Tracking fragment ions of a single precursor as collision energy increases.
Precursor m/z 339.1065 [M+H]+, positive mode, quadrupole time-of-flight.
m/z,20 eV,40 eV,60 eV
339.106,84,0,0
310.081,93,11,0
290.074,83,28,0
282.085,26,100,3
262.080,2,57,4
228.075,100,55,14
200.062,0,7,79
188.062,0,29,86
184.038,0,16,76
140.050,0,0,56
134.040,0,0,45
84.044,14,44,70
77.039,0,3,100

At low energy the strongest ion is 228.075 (C10H9F3N3+), but at high energy 77.039 (C6H5+) outgrows it.
Fragments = 310.081 C14H11F3N3O2+, 290.074 C14H10F2N3O2+, 282.085 C13H11F3N3O+, 228.075 C10H9F3N3+, 188.062 C10H7FN3+, 84.044 C4H6NO+, 77.039 C6H5+
Formula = C15H13F3N4O2
Smiles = C(=O)(Nc1cnn(-c2ccccc2)c1C(F)(F)F)C1CNC(=O)C1
Name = 5-oxo-N-[1-phenyl-5-(trifluoromethyl)-1H-pyrazol-4-yl]pyrrolidine-3-carboxamide
